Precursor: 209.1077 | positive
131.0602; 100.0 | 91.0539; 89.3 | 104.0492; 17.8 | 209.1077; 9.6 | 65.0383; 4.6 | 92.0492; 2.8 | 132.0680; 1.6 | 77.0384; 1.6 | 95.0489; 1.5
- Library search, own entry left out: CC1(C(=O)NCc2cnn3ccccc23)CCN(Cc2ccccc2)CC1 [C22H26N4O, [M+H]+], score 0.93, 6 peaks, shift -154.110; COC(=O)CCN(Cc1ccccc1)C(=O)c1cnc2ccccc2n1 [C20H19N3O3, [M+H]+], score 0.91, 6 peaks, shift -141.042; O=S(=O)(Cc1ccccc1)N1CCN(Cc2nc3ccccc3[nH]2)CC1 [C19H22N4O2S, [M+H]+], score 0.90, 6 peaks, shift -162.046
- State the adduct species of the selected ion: [M+H]+
- Formulas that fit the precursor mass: C14H12N2 (+1.8 ppm), C11H13FN2O (-3.7 ppm), C6H16N4O2S (+4.9 ppm)
- Give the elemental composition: C14H12N2
- What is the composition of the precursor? C14H13N2+
- Assign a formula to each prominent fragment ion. 131.0602 C8H7N2+; 91.0539 C7H7+
- List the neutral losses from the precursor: C6H6 (benzene) to 131.0602
- Biosynthetic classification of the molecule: Alkaloids > Anthranilic acid alkaloids
- Present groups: benzene ring; imidazole
- Molecule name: Bendazol
- What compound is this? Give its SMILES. c1(Cc2nc3ccccc3[nH]2)ccccc1
- Which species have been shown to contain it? Illicium verum
- Instrument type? Orbitrap ID-X
- Which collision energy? NCE 60%
